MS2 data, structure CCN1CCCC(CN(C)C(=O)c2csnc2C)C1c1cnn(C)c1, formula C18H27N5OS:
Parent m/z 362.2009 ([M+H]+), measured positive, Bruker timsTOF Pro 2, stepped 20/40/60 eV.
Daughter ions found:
intense, above 30% of base peak:
95.0607 [C5H7N2+] 126.0014 [C5H4NOS+] 135.0923 [C8H11N2+] 206.1659 [C12H20N3+] 362.2015 [C18H28N5OS+]
moderate, 5-30%:
108.0809 [C7H10N+] 124.1124 [C8H14N+] 149.1078 [C9H13N2+]
